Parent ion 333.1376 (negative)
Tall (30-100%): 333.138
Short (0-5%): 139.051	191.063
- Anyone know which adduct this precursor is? [M-H]-
- what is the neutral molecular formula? C18H23ClN2O2
- What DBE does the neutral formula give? 8
- SMILES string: c1cc(Cl)ccc1C1(CNC(=O)C2CCC(=O)N2)CCCCC1
- Instrument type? Orbitrap ID-X
- Energy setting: NCE 20%
